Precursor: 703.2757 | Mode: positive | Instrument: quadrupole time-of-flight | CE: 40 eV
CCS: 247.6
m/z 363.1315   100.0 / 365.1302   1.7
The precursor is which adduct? [2M+Na]+. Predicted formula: C19H20N2O4.
